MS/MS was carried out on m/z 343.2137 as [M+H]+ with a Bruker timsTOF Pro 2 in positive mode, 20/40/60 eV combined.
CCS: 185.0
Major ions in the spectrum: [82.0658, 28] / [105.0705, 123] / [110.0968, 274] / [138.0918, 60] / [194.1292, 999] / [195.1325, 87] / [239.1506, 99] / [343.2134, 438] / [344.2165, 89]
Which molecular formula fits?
C19H26N4O2
Connectivity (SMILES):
c1ccccc1C(C)NC(=O)C(C)N1CCCC(c2nc(C)no2)C1
